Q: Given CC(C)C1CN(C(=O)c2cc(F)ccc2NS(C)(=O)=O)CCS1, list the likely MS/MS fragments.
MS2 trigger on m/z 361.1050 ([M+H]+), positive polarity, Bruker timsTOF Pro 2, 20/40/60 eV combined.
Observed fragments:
Tall: [216.0132 / 361.1058 / 146.1008 / 137.0278 / 122.0408 / 123.0483]
Medium: [152.0513 / 109.0328 / 138.0352 / 151.0432 / 150.0359 / 282.1199 / 167.0384 / 154.0544 / 128.0660 / 110.0167]
CCS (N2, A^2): 177.2
